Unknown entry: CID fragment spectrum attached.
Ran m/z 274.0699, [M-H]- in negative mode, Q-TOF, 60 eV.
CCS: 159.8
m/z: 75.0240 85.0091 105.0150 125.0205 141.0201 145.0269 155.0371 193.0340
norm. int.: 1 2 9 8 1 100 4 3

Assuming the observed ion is [M-H]-, M is 274.0699 + 1.0073 = 275.0772 Da.
Mass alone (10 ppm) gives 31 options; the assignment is C12H12F3NO3, error +0.9 ppm, RDBE 6.
Subformula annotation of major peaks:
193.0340 C10H5F2NO-, loss of C2H6FO2
145.0269 C7H4F3-, loss of C5H7NO3
125.0205 C7H3F2-, loss of C5H8FNO3
105.0150 C7H2F-, loss of C5H9F2NO3
Fragmentation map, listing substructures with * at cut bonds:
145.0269 *c1ccc(C(F)(F)F)cc1
Hence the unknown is CC(C(=O)O)N(C)C(=O)c1ccc(C(F)(F)F)cc1, corresponding to C12H12F3NO3.
